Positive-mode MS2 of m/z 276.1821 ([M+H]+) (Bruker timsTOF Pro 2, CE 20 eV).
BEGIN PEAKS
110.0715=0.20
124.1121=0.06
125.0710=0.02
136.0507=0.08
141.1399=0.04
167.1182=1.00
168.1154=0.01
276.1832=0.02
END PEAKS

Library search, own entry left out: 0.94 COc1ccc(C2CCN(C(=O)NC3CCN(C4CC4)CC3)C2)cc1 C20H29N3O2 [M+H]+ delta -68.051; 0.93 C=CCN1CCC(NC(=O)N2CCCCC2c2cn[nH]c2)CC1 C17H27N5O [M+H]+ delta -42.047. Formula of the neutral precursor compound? C14H21N5O. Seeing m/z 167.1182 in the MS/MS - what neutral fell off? C5H7N3. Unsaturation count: 7. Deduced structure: C=CCN1CCC(NC(=O)Nc2ccnc(C)n2)CC1.
